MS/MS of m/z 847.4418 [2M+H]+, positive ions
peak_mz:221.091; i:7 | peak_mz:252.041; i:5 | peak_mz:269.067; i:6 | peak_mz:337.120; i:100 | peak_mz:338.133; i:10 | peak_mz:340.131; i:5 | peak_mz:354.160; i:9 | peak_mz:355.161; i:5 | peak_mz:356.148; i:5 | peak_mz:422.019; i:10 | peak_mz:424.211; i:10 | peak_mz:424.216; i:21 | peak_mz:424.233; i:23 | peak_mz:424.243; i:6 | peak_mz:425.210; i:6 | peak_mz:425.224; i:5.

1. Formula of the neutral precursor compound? C21H33N3O4S
2. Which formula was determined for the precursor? C42H67N6O8S2+
3. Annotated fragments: 340.131 C15H22N3O4S+
4. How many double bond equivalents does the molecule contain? 7
5. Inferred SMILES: CCC(C)(C)NC(=O)c1cc(S(=O)(=O)N2CCCCC2)ccc1N1CCOCC1
6. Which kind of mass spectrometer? Bruker timsTOF Pro 2
7. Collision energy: 60 eV
8. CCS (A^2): 284.4
